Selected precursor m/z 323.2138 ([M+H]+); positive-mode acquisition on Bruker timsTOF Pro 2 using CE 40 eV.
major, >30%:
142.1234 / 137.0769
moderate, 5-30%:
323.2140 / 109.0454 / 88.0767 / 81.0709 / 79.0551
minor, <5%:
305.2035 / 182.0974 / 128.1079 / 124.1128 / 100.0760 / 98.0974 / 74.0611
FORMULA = C18H27FN2O2
SMILES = CC(C)(C(=O)NCC1CCCCN1CCO)c1ccc(F)cc1
